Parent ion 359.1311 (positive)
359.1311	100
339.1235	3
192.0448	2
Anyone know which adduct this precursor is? [M+H]+. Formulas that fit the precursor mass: C18H16F2N4O2 (-0.9 ppm), C10H20F2N6O4S (+1.0 ppm), C11H16F2N10S (-2.8 ppm), C11H13F3N10O (+3.4 ppm), C13H19FN6O3S (+4.1 ppm); 48 CHNOPSFCl formulas within 5 ppm. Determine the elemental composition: C18H16F2N4O2. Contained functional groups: amide; benzene ring; pyridine; imidazole. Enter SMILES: O=C(NC1(C(F)F)CC1)c1cccc(-c2cnc3[nH]c(=O)n(C)c3c2)c1. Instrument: Orbitrap ID-X. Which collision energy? 20% (normalized).
